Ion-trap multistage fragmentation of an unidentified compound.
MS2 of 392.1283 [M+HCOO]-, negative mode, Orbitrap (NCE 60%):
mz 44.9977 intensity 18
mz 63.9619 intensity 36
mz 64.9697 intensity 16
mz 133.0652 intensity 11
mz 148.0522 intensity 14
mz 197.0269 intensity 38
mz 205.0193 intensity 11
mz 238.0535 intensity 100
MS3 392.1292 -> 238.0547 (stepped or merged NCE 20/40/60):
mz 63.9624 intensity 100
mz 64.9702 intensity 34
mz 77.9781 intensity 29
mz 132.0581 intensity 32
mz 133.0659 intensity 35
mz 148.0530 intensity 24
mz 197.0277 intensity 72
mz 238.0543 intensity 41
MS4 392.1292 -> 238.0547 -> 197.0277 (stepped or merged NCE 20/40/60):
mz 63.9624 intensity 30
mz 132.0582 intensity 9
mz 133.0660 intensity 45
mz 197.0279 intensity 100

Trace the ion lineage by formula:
C18H22N3O5S- -(C7H10N2O2)-> C11H12NO3S- -(C2H3N)-> C9H9O3S-
Question: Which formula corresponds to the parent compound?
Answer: C17H21N3O3S
Question: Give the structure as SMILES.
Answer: CC1Cc2cc(S(=O)(=O)NC3CC(Cn4cccn4)C3)ccc2O1
